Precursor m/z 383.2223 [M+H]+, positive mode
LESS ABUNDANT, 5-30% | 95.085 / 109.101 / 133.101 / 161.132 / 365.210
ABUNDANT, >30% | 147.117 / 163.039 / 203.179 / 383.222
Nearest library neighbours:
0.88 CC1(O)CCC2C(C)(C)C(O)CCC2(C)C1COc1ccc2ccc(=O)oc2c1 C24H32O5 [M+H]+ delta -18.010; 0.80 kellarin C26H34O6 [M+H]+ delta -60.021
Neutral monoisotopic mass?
382.2144
State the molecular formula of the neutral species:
C24H30O4
Fragment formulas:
365.210 C24H29O3+; 203.179 C15H23+; 163.039 C9H7O3+; 161.132 C12H17+; 147.117 C11H15+
Chemical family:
Coumarins and derivatives
functional_groups:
alcohol; benzene ring
SMILES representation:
C=C1CCC2C(C)(C)C(O)CCC2(C)C1COc1ccc2ccc(=O)oc2c1
Compound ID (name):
Gummosin
Instrument:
Orbitrap ID-X
Which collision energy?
20% (normalized)
